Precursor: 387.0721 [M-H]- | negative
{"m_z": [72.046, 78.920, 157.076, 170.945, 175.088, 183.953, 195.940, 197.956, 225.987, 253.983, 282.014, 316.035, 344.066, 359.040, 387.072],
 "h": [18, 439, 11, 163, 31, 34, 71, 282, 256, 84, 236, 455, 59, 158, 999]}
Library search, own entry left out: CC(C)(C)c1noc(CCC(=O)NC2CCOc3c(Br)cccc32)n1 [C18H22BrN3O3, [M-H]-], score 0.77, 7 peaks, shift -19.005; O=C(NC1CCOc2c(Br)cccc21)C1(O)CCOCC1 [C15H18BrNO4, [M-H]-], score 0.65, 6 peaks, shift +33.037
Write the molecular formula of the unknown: C19H21BrN2O2
Any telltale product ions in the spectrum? 78.920 = bromide
Best-matching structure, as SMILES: CC(C(=O)NC1CCOc2ccc(Br)cc21)C(N)c1ccccc1
Common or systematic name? 3-amino-N-(6-bromo-3,4-dihydro-2H-1-benzopyran-4-yl)-2-methyl-3-phenylpropanamide
MS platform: Bruker timsTOF Pro 2
Which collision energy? 20/40/60 eV combined
Collision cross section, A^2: 184.4
